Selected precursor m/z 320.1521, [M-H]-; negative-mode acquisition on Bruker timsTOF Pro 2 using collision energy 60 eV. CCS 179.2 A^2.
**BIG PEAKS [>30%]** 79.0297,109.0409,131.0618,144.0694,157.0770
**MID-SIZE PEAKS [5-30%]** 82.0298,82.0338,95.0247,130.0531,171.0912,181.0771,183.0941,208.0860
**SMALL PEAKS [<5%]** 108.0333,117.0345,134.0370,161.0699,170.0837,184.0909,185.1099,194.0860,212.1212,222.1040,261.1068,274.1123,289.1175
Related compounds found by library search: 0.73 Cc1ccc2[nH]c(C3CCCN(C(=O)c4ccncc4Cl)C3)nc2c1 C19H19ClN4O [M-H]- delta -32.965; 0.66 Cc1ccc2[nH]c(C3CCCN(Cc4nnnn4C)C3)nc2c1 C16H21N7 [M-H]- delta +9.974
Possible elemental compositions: C18H19N5O (+1.3 ppm), C7H22ClF2N9O (-3.2 ppm), C15H23N5OS (-9.2 ppm); 27 CHNOPSFCl formulas within 10 ppm
Composition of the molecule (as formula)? C18H19N5O
Assigned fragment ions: 157.0770 C10H9N2-; 144.0694 C9H8N2-; 131.0618 C8H7N2-; 109.0409 C5H5N2O-; 79.0297 C4H3N2-
Identified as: 5-methyl-2-[1-(pyrimidine-5-carbonyl)piperidin-3-yl]-1H-1,3-benzodiazole
SMILES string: N1(C(=O)c2cncnc2)CCCC(c2nc3cc(C)ccc3[nH]2)C1
